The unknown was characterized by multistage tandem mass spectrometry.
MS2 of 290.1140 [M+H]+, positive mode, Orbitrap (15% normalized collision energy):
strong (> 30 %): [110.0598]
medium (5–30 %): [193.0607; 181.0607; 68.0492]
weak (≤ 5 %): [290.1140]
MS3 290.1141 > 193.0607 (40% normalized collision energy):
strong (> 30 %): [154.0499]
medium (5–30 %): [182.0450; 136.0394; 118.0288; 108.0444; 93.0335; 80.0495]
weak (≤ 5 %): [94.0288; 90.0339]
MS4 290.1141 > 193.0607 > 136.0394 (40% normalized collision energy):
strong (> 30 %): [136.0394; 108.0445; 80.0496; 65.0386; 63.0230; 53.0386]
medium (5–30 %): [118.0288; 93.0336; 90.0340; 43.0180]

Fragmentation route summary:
C14H16N3O4+ -(C5H7NO)-> C9H9N2O3+ -(C2H3NO)-> C7H6NO2+
FORMULA	C14H15N3O4
SMILES	Cc1nc(C(=O)NCc2c(C)noc2C)ccc1C(=O)O
